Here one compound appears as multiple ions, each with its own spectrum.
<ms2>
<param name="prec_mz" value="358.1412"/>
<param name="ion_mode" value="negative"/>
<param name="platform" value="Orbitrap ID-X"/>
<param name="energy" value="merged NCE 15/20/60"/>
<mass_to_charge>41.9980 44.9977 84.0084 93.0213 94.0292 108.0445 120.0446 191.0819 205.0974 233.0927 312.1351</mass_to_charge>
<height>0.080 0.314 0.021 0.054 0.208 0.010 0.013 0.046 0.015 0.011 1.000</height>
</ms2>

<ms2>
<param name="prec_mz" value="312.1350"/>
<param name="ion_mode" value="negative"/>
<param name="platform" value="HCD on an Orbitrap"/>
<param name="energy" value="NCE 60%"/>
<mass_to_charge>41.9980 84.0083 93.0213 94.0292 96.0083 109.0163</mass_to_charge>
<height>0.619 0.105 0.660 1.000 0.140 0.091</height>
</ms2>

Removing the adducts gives 313.1430 from 358.1412 as [M+HCOO]-; 313.1423 from 312.1350 as [M-H]-.
Identify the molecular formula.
C17H19N3O3
Can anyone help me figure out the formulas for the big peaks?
from the [M-H]- precursor, 94.0292 C5H4NO-, 41.9980 CNO-
Annotation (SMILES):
c1cc(C(=O)NCC(O)c2ccccn2)cc(OCC2CC2)n1
